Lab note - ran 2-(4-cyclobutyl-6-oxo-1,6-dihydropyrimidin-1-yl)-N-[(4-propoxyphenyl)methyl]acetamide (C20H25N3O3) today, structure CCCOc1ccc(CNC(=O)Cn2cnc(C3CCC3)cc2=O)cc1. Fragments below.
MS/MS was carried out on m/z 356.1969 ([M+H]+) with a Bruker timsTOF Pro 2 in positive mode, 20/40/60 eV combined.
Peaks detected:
77.039 4% C6H5+
96.045 4%
107.050 68% C7H7O+
123.056 8% C6H7N2O+
149.097 16% C10H13O+
151.088 7% C8H11N2O+
191.082 3% C10H11N2O2+
328.167 6% C18H22N3O3+
356.198 100% C20H26N3O3+
CCS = 202.0
